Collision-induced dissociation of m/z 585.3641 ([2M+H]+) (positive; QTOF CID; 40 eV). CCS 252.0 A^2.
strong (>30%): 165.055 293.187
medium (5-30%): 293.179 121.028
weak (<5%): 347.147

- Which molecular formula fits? C16H24N2O3
- Substructure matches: amide; alcohol; tertiary amine; benzene ring; piperazine
- Structure, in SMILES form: CC1CN(C(=O)c2ccc(OCCO)cc2)C(C)CN1C
- Identify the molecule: 2-[4-(2,4,5-trimethylpiperazine-1-carbonyl)phenoxy]ethan-1-ol
